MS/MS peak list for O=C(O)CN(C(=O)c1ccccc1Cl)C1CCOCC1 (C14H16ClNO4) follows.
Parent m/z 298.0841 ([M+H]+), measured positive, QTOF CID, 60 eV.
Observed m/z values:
strong (>30%): 111.000 138.995
medium (5-30%): 75.023 139.006
weak (<5%): 74.016
CCS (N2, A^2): 160.5
